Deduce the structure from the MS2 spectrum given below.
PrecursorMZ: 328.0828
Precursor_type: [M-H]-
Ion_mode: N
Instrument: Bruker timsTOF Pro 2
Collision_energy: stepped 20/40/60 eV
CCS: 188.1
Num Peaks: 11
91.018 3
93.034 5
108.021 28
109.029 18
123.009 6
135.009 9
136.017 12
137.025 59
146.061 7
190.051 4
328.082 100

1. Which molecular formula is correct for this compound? C17H15NO6
2. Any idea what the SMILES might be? O=C(O)c1ccc(C(=O)NCCOc2ccc3c(c2)OCO3)cc1
